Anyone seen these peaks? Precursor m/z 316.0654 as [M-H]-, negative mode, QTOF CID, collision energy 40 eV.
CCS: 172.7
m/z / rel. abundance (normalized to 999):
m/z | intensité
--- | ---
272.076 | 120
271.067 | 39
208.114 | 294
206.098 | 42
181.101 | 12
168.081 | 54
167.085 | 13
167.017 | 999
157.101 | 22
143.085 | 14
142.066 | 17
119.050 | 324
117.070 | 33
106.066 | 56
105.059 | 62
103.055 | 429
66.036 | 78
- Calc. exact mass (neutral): 317.0722
- Assign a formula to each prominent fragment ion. 272.076 C15H14NO2S-; 167.017 C8H7O2S-; 119.050 C8H7O-; 105.059 C7H7N-; 103.055 C8H7-
- Which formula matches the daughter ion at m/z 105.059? C7H7N-
- So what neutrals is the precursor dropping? CO2 (carbon dioxide) to 272.076
- Proposed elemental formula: C16H15NO4S
- Ring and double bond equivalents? 10
- Substructures: carboxylic acid, aniline nitrogen, sulfonamide, benzene ring
- Structural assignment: c1cc(C=C)ccc1S(=O)(=O)Nc1cccc(CC(=O)O)c1
